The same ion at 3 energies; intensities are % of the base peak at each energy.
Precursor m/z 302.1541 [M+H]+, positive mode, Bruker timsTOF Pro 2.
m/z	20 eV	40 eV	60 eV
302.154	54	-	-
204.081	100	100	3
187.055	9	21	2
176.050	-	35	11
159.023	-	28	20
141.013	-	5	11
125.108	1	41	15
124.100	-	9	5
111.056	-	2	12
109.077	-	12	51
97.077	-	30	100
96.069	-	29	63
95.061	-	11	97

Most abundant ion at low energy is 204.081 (C7H14N3O2S+); at high energy it is 97.077 (C5H9N2+).
Formula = C13H23N3O3S
Smiles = Cc1c(S(=O)(=O)NC2(C)CCOCC2)c(C)nn1CC
